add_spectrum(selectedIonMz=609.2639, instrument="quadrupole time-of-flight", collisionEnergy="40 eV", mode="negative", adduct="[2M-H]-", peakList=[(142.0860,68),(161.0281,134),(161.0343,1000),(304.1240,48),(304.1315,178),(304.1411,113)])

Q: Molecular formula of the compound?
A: C13H18F3N3O2
Q: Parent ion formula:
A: C26H35F6N6O4-
Q: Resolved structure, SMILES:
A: CC(C)(C)C(CO)NC(=O)Nc1ccc(C(F)(F)F)nc1
